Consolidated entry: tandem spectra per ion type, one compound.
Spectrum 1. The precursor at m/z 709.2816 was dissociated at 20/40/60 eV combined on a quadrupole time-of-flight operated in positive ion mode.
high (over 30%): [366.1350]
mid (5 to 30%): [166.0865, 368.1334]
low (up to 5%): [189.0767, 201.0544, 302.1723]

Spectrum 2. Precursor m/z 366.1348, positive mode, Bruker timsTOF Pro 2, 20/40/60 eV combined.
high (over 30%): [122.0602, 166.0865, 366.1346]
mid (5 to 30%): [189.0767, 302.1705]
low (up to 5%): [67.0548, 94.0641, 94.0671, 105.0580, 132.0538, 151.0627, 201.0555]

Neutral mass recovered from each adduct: 343.1462 from 709.2816 as [2M+Na]+, 343.1456 from 366.1348 as [M+Na]+.
FORMULA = C16H25NO5S
FRAGMENTS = from the [M+Na]+ precursor, 166.0865 C9H12NO2+; 151.0627 C8H9NO2+; 122.0602 C7H8NO+
NAME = 2-(cyclobutylmethoxy)-N-(4,5-dimethoxy-2-methylphenyl)ethane-1-sulfonamide
SMILES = COc1cc(C)c(NS(=O)(=O)CCOCC2CCC2)cc1OC
